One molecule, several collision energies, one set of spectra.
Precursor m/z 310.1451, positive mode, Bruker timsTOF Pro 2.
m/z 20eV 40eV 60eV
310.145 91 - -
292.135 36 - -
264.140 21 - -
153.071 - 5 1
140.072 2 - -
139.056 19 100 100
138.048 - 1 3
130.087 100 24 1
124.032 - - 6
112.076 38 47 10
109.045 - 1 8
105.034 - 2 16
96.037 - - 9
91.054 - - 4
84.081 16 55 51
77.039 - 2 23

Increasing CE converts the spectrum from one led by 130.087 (C6H12NO2+) to one led by 139.056 (C8H8FO+).
{"adduct": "[M+H]+", "fragments": "292.135 C16H19FNO3+, 264.140 C15H19FNO2+, 139.056 C8H8FO+, 130.087 C6H12NO2+, 112.076 C6H10NO+, 105.034 C7H5O+, 84.081 C5H10N+, 77.039 C6H5+", "formula": "C16H20FNO4", "smiles": "Fc1cc(CCC(=O)N2CCCC(C(=O)O)C2)ccc1OC"}
